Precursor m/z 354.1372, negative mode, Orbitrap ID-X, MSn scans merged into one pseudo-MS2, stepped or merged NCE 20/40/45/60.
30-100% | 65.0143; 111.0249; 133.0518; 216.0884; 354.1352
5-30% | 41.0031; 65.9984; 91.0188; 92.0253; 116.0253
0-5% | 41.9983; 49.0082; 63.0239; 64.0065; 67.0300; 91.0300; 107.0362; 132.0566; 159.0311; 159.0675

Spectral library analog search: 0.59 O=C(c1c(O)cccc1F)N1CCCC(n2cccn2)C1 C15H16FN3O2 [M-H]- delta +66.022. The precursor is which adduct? [M-H]-. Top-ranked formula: C18H18FN5O2. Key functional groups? lactam, benzene ring, pyrazole, pyrimidine, aryl fluoride. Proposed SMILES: CC1CNC(=O)c2cnn3ccc(nc23)NC(C)c2cc(F)ccc2O1. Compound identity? Repotrectinib.
